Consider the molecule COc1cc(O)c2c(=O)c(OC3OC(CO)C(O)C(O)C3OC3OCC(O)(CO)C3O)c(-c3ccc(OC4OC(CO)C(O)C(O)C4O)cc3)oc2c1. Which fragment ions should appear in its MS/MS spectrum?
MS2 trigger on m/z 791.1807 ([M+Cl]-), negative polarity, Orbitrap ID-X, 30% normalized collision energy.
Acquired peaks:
{"mass_to_charge": [593.1508,298.0470,299.0550],
 "int": [100,66,42],
 "annotation": ["C27H29O15-","",""]}
